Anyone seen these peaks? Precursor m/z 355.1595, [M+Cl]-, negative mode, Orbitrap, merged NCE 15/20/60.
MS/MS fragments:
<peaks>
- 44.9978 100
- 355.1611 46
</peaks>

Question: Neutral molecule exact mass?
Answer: 320.1900
Question: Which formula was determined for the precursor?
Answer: C18H25ClFN2O2-
Question: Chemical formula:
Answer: C18H25FN2O2
Question: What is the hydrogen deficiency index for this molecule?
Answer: 7
Question: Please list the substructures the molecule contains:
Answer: urea, benzene ring, aryl fluoride
Question: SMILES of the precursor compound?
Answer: CC1(C)CC(NC(=O)NCC2(c3ccc(F)cc3)CC2)CCO1
